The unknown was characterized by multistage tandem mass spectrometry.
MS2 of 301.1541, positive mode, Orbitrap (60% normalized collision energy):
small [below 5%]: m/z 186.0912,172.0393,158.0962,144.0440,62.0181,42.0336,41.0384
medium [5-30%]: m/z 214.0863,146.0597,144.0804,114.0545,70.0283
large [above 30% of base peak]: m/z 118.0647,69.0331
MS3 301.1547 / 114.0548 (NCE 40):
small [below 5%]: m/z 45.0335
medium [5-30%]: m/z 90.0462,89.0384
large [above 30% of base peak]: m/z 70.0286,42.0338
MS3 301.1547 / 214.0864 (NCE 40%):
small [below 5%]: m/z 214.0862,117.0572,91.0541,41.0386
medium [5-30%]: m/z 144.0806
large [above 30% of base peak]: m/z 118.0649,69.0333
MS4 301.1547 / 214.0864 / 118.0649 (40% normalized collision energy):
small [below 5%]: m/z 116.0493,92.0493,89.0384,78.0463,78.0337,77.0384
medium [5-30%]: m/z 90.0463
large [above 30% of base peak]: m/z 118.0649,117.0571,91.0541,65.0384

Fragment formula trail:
C17H21N2O3+, minus C12H13NO gives C5H8NO2+
C17H21N2O3+, minus C4H9NO gives C13H12NO2+, minus C5H4O2 gives C8H8N+
Precursor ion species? [M+H]+. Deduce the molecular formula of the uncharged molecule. C17H20N2O3. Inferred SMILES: O=C(c1cccc2c1CCN2C(=O)C1CC1)N1CCOCC1.
